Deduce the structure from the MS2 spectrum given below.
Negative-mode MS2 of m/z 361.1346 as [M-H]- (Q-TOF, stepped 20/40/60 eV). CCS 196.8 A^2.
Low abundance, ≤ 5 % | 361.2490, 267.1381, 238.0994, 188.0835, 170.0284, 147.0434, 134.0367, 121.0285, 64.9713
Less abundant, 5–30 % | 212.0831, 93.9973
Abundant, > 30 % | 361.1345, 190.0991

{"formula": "C17H22N4O3S", "smiles": "CNS(=O)(=O)c1cccc(C(=O)Nc2cc(C3CCCCC3)[nH]n2)c1"}
